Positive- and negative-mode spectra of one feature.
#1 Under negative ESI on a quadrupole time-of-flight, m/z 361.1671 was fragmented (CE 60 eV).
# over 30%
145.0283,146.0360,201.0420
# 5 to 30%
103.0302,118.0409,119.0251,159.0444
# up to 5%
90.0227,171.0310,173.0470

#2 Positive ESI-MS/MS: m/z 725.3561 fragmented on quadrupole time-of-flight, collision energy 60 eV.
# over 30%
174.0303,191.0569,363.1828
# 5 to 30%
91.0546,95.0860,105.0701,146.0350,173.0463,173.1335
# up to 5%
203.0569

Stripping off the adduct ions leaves 362.1744 from 361.1671 as [M-H]-; 362.1744 from 725.3561 as [2M+H]+.
Question: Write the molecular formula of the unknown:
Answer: C21H22N4O2
Question: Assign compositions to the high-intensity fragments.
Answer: from the [M-H]- precursor, 201.0420 C9H5N4O2-, 173.0470 C8H5N4O-, 146.0360 C7H4N3O-, 118.0409 C6H4N3-
Question: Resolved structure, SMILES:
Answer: O=C(NCC1CCC(c2ccccc2)CC1)c1cc2c(=O)[nH]cnc2cn1
